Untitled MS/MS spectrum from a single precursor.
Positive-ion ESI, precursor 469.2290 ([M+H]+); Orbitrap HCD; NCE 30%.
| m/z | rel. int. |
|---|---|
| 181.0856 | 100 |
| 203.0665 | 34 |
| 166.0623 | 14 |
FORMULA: C27H30F2N2O3
SMILES: COc1ccc(CN2CCN(C(c3ccc(F)cc3)c3ccc(F)cc3)CC2)c(OC)c1OC
NAME: lomerizine
